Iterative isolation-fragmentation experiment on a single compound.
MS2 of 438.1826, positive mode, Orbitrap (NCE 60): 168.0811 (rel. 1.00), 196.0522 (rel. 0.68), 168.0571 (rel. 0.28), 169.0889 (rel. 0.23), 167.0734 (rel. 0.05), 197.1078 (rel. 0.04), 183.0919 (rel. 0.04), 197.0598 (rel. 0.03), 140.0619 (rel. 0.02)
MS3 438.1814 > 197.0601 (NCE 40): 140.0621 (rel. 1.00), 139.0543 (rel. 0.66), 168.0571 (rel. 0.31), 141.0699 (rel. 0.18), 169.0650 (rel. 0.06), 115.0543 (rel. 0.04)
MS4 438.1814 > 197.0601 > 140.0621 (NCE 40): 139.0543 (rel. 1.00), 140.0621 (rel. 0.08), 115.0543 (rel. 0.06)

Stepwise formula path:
C27H24N3O3+ -(C14H15N3O)-> C13H9O2+ -(C2HO2)-> C11H8+
Adduct: [M+H]+
Formula: C27H23N3O3
Smiles: c1cc(-c2ccc(C(N)=O)cc2)ccc1OC(=O)N(C)Cc1cccc(-c2ccncc2)c1
